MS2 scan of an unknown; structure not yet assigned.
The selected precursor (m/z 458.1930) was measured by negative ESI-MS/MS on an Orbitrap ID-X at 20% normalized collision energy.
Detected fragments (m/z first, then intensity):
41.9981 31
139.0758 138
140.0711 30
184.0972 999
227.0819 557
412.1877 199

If [M+HCOO]- is correct, the neutral compound is 458.1930 - 44.9982 = 413.1948 Da.
Mass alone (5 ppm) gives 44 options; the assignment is C22H27N3O5, error -0.7 ppm, RDBE 11.
Interpreting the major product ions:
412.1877 C22H26N3O5-, loss of formic acid from the adduct (CH2O2)
227.0819 C13H11N2O2-, loss of C10H17NO5
184.0972 C9H14NO3-, loss of C14H14N2O4
140.0711 C7H10NO2-, loss of C16H18N2O5
139.0758 C8H11O2-, loss of C15H17N3O5
41.9981 CNO-, loss of C22H28N2O6; cyanate
Fragmentation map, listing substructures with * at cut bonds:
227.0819 *Nc1ccc(Oc2ccccc2C(N)=O)cc1
184.0972 *C(=O)NC(CCO)C1CCOCC1
140.0711 *C(=O)NC(*)C1CCOCC1
Pretty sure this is NC(=O)c1ccccc1Oc1ccc(NC(=O)NC(CCO)C2CCOCC2)cc1 - formula checks out as C22H27N3O5.
Be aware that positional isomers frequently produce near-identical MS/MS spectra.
